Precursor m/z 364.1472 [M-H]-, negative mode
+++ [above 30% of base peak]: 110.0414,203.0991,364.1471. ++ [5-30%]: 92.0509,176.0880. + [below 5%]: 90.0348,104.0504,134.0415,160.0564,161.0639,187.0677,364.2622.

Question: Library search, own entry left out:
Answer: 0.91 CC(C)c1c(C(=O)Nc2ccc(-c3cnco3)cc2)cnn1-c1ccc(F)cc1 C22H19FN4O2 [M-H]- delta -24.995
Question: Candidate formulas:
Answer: C21H20FN3O2 (+1.4 ppm), C10H23ClF3N7O2 (-2.5 ppm), C11H18F3N9O2 (+2.5 ppm), C16H26F2NO4P (-6.2 ppm); 74 CHNOPSFCl formulas within 10 ppm
Question: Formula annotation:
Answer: C21H20FN3O2
Question: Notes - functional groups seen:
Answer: amide, benzene ring, pyrazole, aryl fluoride
Question: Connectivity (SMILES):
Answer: CC(C)c1c(C(=O)Nc2ccc3c(c2)COC3)cnn1-c1ccc(F)cc1
Question: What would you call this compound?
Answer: N-(1,3-dihydro-2-benzofuran-5-yl)-1-(4-fluorophenyl)-5-(propan-2-yl)-1H-pyrazole-4-carboxamide
Question: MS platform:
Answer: Bruker timsTOF Pro 2
Question: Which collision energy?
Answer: 20/40/60 eV combined
Question: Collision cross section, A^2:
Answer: 197.8
